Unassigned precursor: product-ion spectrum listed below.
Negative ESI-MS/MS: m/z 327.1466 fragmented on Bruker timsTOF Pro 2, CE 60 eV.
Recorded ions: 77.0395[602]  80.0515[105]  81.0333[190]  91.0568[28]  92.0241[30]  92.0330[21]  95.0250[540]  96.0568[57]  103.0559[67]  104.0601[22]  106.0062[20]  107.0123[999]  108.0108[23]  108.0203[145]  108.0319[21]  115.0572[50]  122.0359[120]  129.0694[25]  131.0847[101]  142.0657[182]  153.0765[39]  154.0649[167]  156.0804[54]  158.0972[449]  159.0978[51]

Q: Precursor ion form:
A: [M-H]-
Q: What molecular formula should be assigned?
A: C17H20N4O3
Q: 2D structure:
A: Cn1cc(NC(=O)N2CCC(c3ccccc3C(=O)O)CC2)cn1
Q: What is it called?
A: 2-{1-[(1-methyl-1H-pyrazol-4-yl)carbamoyl]piperidin-4-yl}benzoic acid
